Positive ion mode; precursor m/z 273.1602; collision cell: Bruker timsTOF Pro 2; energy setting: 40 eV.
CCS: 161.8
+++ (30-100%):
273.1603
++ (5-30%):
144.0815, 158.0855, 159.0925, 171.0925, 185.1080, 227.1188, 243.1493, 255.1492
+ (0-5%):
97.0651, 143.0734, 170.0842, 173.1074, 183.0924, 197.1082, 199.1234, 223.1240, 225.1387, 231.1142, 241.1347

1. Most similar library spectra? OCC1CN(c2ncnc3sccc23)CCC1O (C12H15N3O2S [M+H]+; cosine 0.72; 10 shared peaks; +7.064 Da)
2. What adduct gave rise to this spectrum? [M+H]+
3. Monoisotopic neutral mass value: 272.1525
4. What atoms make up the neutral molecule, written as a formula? C16H20N2O2
5. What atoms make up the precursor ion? C16H21N2O2+
6. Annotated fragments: 255.1492 C16H19N2O+; 227.1188 C14H15N2O+; 185.1080 C12H13N2+; 171.0925 C11H11N2+; 159.0925 C10H11N2+
7. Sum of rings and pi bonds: 8
8. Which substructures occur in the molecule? alcohol; benzene ring; pyridine; piperidine
9. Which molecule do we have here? 3-(hydroxymethyl)-1-(2-methylquinolin-4-yl)piperidin-3-ol
10. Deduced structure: Cc1cc(N2CCCC(O)(CO)C2)c2ccccc2n1
